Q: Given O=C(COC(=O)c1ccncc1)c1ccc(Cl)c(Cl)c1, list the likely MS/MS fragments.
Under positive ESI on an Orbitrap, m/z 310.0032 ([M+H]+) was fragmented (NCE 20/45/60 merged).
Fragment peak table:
79.041 19
80.049 11
96.044 14
107.036 2
111.031 3
124.039 79
158.976 23
310.003 100
